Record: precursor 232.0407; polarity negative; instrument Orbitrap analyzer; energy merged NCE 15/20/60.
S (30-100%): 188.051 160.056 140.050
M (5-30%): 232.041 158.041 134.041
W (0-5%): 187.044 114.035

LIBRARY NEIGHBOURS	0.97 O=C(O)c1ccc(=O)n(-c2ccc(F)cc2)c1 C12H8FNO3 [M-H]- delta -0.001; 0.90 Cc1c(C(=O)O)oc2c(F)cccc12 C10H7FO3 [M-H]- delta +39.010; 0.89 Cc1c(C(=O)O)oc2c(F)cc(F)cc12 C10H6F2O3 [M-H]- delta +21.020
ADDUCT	[M-H]-
FORMULA	C12H8FNO3
FRAGMENTS	188.051 C11H7FNO-, 160.056 C10H7FN-, 140.050 C10H6N-
NAME	1-(3-fluorophenyl)-6-oxo-1,6-dihydropyridine-3-carboxylic acid
SMILES	O=C(O)c1ccc(=O)n(-c2cccc(F)c2)c1
